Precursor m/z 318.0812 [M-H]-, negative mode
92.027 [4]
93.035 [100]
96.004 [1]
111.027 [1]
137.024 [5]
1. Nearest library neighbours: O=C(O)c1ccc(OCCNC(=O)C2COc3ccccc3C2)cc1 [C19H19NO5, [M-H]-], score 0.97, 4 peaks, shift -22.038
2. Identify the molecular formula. C16H17NO4S
3. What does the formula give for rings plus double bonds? 9
4. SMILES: Cc1cc(C(=O)NCCOc2ccc(C(=O)O)cc2)c(C)s1
5. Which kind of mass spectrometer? Bruker timsTOF Pro 2
6. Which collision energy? 40 eV
7. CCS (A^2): 174.8
